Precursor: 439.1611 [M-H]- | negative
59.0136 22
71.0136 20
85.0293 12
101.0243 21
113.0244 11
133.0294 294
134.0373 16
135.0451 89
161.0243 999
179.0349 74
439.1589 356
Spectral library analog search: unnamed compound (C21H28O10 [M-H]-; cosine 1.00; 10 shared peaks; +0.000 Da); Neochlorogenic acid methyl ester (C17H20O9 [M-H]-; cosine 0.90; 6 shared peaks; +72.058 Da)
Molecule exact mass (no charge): 440.1682
Molecular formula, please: C21H28O10
Hydrogen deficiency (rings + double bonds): 8
Class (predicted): Hydroxycinnamic acids and derivatives
Biosynthetic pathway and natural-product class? Shikimates and Phenylpropanoids; Phenylpropanoids (C6-C3)
Best-matching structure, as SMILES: O=C(C=Cc1ccc(O)c(O)c1)OC1C(OC2CCCCC2O)OC(CO)C(O)C1O
Identify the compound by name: Grandidentoside
Producer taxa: Populus grandidentata
Instrument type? Orbitrap ID-X
Energy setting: stepped or merged NCE 20/45/60
